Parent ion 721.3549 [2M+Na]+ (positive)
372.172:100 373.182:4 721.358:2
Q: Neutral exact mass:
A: 349.1824
Q: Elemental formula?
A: C18H27N3O2S
Q: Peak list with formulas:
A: 372.172 C18H27N3NaO2S+
Q: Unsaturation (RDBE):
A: 7
Q: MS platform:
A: Bruker timsTOF Pro 2
Q: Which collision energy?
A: 20 eV
Q: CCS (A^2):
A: 269.3
